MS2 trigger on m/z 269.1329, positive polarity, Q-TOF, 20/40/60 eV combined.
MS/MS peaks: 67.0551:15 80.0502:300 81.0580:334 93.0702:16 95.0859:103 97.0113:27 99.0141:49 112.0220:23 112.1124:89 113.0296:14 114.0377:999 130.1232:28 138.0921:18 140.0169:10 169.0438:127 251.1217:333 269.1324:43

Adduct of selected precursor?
[M+H]+
What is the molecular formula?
C13H20N2O2S
SMILES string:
Cc1ccc(NC(=O)NCC2CCCCC2O)s1
